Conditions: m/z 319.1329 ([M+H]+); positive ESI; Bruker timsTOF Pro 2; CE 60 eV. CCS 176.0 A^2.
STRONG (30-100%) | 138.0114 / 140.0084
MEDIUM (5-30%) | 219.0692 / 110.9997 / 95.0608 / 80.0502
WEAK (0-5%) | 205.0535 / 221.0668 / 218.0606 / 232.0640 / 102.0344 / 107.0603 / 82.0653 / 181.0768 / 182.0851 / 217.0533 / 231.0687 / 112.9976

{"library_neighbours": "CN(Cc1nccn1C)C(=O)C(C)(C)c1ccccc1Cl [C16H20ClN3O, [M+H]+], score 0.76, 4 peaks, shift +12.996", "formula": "C16H19ClN4O", "smiles": "CNC(=O)CN(C)Cc1cc(C)nc(-c2ccc(Cl)cc2)n1"}
